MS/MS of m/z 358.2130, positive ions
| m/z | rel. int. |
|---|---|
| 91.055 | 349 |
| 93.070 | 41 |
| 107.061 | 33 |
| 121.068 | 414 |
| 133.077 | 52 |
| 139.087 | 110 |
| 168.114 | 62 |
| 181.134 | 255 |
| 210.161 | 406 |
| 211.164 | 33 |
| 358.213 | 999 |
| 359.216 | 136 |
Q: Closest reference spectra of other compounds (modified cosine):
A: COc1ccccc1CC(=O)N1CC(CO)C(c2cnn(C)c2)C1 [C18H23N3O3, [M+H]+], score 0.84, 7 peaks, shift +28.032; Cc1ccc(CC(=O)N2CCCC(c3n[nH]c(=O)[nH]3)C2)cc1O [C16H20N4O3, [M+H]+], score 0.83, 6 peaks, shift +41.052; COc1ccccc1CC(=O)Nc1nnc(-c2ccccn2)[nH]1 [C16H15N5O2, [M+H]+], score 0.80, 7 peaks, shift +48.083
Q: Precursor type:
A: [M+H]+
Q: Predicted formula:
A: C20H27N3O3
Q: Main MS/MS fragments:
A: 210.161 C11H20N3O+; 181.134 C10H17N2O+; 168.114 C8H14N3O+; 139.087 C7H11N2O+; 133.077 C8H9N2+; 107.061 C6H7N2+; 93.070 C7H9+; 91.055 C7H7+
Q: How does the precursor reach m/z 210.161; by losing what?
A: C9H8O2
Q: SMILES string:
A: COc1ccccc1CC(=O)N1CC(CO)C(c2cnn(C(C)C)c2)C1
Q: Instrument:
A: Bruker timsTOF Pro 2
Q: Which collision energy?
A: 20/40/60 eV combined
Q: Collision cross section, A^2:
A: 192.3
